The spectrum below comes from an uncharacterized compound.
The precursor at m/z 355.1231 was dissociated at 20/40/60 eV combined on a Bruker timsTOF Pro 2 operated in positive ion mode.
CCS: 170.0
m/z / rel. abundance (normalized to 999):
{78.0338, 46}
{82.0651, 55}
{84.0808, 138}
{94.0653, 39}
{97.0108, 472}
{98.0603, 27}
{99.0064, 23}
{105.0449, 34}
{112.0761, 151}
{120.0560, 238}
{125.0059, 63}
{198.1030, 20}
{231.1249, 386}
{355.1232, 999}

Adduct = [M+H]+
Formula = C18H18N4O2S
Smiles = O=C(Cc1ccsc1)N1CCC(c2nc(-c3ccccn3)no2)CC1
Name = 1-{4-[3-(pyridin-2-yl)-1,2,4-oxadiazol-5-yl]piperidin-1-yl}-2-(thiophen-3-yl)ethan-1-one
